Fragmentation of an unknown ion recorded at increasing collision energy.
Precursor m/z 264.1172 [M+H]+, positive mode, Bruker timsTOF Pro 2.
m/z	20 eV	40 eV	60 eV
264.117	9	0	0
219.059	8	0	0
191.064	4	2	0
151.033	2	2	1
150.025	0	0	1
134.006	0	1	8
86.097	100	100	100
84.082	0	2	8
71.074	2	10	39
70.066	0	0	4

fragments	86.097 C5H12N+; 71.074 C4H9N+
formula	C13H17N3OS
smiles	CCC(C(=O)Nc1nccc2sccc12)N(C)C
